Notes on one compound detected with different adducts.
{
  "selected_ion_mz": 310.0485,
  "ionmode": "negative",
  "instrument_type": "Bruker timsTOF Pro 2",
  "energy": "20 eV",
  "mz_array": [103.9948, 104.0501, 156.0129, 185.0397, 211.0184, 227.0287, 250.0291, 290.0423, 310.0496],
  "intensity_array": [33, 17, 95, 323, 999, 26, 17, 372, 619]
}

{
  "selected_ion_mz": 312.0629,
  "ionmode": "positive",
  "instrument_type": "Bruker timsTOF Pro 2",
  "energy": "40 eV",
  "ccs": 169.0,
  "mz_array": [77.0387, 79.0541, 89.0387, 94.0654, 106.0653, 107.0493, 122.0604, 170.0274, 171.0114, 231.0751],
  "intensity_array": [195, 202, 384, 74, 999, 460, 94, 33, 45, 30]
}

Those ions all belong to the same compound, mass 311.0558 from 310.0485 as [M-H]-, 311.0556 from 312.0629 as [M+H]+.
Question: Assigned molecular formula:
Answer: C10H12F3N3O3S
Question: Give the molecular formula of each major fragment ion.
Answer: from the [M-H]- precursor, 290.0423 C10H10F2N3O3S-; 211.0184 C8H7N2O3S-; 156.0129 C6H6NO2S-; 103.9948 C3F2NO-
Question: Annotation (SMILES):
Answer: NS(=O)(=O)c1ccc(CNC(=O)NCC(F)(F)F)cc1
Question: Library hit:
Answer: 1-[(4-sulfamoylphenyl)methyl]-3-(2,2,2-trifluoroethyl)urea
